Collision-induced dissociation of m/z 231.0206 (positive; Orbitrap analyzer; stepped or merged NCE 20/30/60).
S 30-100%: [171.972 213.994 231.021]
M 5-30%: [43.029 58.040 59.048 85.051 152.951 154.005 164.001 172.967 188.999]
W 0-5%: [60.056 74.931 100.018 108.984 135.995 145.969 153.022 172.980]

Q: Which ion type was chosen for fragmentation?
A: [M+H]+
Q: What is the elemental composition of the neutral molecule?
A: C8H8Cl2N4
Q: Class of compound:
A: Benzene and substituted derivatives / Halobenzenes
Q: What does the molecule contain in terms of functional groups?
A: guanidine, benzene ring, aryl chloride
Q: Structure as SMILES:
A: c1(Cl)cccc(Cl)c1C=NN=C(N)N
Q: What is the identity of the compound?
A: guanabenz
